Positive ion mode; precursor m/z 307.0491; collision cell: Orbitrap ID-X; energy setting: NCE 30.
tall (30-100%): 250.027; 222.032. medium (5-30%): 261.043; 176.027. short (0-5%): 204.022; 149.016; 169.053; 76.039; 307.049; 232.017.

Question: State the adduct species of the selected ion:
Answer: [M+H]+
Question: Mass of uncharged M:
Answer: 306.0407
Question: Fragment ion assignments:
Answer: 261.043 C13H10ClN2O2+, 204.022 C11H7ClNO+, 176.027 C10H7ClN+
Question: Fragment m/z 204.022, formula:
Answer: C11H7ClNO+
Question: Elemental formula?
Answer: C14H11ClN2O4
Question: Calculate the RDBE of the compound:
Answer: 10
Question: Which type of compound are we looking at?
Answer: Carboxylic acids and derivatives / Amino acids, peptides, and analogues
Question: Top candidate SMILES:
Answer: O=C(O)CNC(=O)c1ncc(-c2cccc(Cl)c2)cc1O
Question: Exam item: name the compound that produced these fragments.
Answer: Vadadustat
